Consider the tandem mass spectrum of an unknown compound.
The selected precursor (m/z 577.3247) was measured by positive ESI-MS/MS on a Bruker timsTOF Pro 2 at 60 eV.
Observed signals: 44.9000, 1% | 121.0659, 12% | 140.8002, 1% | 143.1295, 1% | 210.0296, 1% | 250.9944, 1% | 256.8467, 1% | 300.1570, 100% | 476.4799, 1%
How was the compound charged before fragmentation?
[2M+Na]+
Anyone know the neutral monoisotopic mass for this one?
277.1678
PRECURSOR_FORMULA:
C32H46N2NaO6+
Write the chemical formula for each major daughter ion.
300.1570 C16H23NNaO3+; 121.0659 C8H9O+
Give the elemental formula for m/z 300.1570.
C16H23NNaO3+
So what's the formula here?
C16H23NO3
What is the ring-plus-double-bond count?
6
Which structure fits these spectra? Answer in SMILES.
N(C(=O)CCc1ccccc1OC)C1CCC(O)CC1
Title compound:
N-(4-hydroxycyclohexyl)-3-(2-methoxyphenyl)propanamide
